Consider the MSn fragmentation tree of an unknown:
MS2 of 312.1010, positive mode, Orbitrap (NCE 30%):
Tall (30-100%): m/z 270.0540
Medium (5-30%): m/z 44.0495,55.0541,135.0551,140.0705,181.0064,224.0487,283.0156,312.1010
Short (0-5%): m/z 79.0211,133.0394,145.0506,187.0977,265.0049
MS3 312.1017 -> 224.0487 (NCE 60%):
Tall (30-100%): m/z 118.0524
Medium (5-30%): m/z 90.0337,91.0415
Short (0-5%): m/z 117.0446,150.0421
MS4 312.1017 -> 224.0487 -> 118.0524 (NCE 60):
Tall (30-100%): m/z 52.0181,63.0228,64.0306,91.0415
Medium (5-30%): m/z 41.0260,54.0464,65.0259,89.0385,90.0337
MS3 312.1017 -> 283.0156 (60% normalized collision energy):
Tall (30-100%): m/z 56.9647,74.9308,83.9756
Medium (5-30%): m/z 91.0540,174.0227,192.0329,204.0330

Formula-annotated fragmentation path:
C13H18N3O4S+ -(C4H8O2)-> C9H10N3O2S+ -(C2H4NO2S)-> C7H6N2+
adduct: [M+H]+
formula: C13H17N3O4S
smiles: CC(NS(=O)(=O)c1ccc2c(cnn2C(C)C)c1)C(=O)O
